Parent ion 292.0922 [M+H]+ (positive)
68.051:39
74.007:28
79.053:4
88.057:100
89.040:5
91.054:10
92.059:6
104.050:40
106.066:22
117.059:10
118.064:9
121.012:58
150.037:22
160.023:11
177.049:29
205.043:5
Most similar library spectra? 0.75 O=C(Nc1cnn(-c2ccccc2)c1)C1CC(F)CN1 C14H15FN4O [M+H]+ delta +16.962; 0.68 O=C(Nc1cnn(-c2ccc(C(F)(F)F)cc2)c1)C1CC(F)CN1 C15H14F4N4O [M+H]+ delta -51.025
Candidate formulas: C14H14FN3OS (+2.6 ppm), C7H19Cl2N5O3 (-5.4 ppm), C7H15F2N3O7 (-9.9 ppm); 39 CHNOPSFCl formulas within 10 ppm
Molecular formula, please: C14H14FN3OS
Which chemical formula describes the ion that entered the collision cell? C14H15FN3OS+
Enter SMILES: O=C(Nc1cnc(-c2ccccc2)s1)C1CC(F)CN1
Instrument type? Bruker timsTOF Pro 2
Which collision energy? 60 eV
Collision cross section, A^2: 168.1
